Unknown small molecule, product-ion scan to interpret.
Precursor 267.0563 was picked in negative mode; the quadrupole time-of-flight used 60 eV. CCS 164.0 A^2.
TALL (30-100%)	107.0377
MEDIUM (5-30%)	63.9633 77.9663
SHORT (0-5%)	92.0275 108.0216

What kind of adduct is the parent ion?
[M-H]-
From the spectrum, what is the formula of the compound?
C10H12N4O3S
Identify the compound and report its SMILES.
Cn1ncnc1COc1ccc(S(N)(=O)=O)cc1
